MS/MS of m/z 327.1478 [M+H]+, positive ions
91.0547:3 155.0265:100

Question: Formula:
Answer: C16H23ClN2O3
Question: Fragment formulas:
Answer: 155.0265 C8H8ClO+; 91.0547 C7H7+
Question: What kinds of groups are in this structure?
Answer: amide; methoxy; tertiary amine; benzene ring; pyrrolidine; aryl chloride
Question: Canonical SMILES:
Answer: COc1ccc(CN2CCCC2(COC)C(=O)NC)c(Cl)c1
Question: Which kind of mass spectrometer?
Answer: Bruker timsTOF Pro 2
Question: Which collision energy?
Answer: 40 eV
Question: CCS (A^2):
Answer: 174.8
